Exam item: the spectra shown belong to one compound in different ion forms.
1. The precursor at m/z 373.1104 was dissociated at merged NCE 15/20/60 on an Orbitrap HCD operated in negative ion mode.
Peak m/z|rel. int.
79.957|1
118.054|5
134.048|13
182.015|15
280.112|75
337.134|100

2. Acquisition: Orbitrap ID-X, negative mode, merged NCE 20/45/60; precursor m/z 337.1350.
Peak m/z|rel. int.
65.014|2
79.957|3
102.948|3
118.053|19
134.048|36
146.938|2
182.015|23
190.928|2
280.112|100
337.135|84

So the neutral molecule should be 338.1410 from 373.1104 as [M+Cl]-; 338.1423 from 337.1350 as [M-H]-.
1. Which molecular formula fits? C15H22N4O3S
2. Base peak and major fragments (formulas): from the [M+Cl]- precursor, 337.134 C15H21N4O3S-
3. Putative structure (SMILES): Cc1nnc(-c2c(C)[nH]c(C)c2S(=O)(=O)N2CCCC(C)C2)o1
